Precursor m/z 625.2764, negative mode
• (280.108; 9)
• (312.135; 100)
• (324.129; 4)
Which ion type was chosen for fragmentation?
[2M-H]-
Molecular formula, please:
C17H19N3O3
In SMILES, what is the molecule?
CCc1ccc(C(COC)NC(=O)c2ccc3[nH]cnc3c2)o1
MS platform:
Bruker timsTOF Pro 2
Collision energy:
20/40/60 eV combined
CCS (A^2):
241.8
